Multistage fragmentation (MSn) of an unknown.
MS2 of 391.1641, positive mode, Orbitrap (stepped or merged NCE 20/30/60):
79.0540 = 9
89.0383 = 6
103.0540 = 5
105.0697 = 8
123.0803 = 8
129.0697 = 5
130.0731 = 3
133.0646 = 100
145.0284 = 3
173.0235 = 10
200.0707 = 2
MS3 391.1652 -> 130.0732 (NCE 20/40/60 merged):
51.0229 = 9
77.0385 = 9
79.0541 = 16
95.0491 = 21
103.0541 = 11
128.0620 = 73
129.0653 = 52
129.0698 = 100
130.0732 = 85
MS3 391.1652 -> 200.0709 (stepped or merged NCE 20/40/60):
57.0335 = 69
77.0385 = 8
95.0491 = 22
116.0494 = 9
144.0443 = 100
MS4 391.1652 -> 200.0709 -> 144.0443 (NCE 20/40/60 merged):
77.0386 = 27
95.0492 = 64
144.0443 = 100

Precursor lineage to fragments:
C23H23N2O4+ -(C11H13NO2)-> C12H10NO2+ -(C3H4O)-> C9H6NO+
adduct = [M+H]+
formula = C23H22N2O4
smiles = CCc1ccc(C(=O)N2CCN(C(=O)c3coc(=O)c4ccccc34)CC2)cc1
